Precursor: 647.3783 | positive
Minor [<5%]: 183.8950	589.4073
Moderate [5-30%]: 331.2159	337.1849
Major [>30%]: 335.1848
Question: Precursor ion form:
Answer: [2M+Na]+
Question: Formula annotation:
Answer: C18H24N4O
Question: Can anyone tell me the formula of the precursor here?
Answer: C36H48N8NaO2+
Question: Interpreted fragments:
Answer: 335.1848 C18H24N4NaO+
Question: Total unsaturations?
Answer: 9
Question: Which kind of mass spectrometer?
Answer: Bruker timsTOF Pro 2
Question: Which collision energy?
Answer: 40 eV
Question: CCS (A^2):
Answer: 266.6
